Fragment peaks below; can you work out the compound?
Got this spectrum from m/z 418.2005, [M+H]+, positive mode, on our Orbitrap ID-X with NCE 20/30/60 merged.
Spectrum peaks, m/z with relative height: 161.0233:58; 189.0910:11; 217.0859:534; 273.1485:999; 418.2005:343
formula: C26H27NO4
smiles: CC1(C)CC(=O)C2=C(C1)OC1=C(C(=O)CC(C)(C)C1)C2c1cc2ccccc2[nH]c1=O
